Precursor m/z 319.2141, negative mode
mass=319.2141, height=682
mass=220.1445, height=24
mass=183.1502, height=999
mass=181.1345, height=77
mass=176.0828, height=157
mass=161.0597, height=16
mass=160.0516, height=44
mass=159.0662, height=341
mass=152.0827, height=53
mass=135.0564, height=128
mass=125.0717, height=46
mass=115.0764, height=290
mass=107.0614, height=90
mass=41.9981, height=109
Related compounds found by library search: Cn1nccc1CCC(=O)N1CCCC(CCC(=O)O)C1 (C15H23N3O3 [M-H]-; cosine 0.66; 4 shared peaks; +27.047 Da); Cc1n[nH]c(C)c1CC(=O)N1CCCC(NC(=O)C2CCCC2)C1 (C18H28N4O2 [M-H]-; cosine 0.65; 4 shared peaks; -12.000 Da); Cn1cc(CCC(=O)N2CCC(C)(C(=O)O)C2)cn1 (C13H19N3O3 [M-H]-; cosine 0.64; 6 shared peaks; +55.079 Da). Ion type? [M-H]-. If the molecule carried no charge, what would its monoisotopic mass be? 320.2212. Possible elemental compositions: C17H28N4O2 (+0.5 ppm), C17H36OS2 (+1.9 ppm), C14H29FN4O3 (-3.1 ppm); 7 CHNOPSFCl formulas within 5 ppm. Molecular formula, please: C17H28N4O2. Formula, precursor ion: C17H27N4O2-. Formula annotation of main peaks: 183.1502 C10H19N2O-; 181.1345 C10H17N2O-; 176.0828 C9H10N3O-; 152.0827 C7H10N3O-; 135.0564 C7H7N2O-; 125.0717 C6H9N2O-; 107.0614 C6H7N2-; 41.9981 CNO-. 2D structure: Cc1n[nH]c(C)c1CC(=O)N1CCC(C(=O)NCC(C)C)CC1. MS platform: Orbitrap ID-X, MSn scans merged into one pseudo-MS2. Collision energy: stepped or merged NCE 20/40/45/60.
